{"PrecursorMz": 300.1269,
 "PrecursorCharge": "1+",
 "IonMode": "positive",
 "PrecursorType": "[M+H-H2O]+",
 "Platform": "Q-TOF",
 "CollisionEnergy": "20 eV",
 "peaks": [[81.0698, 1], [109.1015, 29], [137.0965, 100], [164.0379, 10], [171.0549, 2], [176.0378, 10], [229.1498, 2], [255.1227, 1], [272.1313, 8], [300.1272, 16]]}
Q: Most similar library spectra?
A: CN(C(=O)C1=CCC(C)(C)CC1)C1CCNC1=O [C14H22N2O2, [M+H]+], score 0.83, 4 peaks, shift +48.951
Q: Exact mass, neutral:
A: 317.1297
Q: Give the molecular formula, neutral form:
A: C14H23NO5S
Q: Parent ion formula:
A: C14H22NO4S+
Q: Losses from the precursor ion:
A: CO (carbon monoxide) to 272.1313
Q: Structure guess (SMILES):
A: O=C(O)C(CNC(=O)C1CCCS1(=O)=O)C1CCCCC1
